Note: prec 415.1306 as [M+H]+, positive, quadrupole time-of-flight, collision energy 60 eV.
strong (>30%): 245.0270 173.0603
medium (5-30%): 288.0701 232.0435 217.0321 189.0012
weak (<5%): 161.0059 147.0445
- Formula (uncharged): C19H21F3N2O3S
- Candidate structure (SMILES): CCN(CCNC(=O)c1ccc(-c2ccc3c(c2)OCCO3)s1)CC(F)(F)F
